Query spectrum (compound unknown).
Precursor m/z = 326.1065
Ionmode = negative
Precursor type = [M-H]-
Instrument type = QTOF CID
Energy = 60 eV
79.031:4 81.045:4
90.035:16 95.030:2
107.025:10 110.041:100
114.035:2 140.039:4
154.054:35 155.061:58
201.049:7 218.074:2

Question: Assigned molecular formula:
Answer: C16H14FN5O2
Question: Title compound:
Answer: N-(5-carbamoyl-1H-pyrrol-3-yl)-1-(2-fluorophenyl)-5-methyl-1H-pyrazole-4-carboxamide
Question: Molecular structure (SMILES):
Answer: Cc1c(C(=O)Nc2c[nH]c(C(N)=O)c2)cnn1-c1ccccc1F
